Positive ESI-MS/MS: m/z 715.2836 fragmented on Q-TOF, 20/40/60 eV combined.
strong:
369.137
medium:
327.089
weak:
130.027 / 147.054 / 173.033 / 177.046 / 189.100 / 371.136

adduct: [2M+Na]+
formula: C17H22N4O2S
groups: urea, pyridine, thiazole
smiles: CC(C)Oc1ncccc1CNC(=O)NC(c1nccs1)C1CC1
